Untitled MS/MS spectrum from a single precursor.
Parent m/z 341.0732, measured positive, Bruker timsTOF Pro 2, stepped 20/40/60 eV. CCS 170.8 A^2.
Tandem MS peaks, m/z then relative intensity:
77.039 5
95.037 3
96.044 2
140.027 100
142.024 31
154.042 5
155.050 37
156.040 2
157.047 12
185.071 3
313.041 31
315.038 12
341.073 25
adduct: [M+H]+
neutral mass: 340.0648
precursor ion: C15H18ClN2O3S+
fragments: 313.041 C13H14ClN2O3S+; 154.042 C8H9ClN+; 140.027 C7H7ClN+; 77.039 C6H5+
neutral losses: C2H4 (ethylene) to 313.041
formula: C15H17ClN2O3S
groups: aniline nitrogen; sulfonamide; benzene ring; pyridine; aryl chloride
name: N-(2-chlorophenyl)-4-ethoxy-N-ethylpyridine-3-sulfonamide
smiles: CCOc1ccncc1S(=O)(=O)N(CC)c1ccccc1Cl
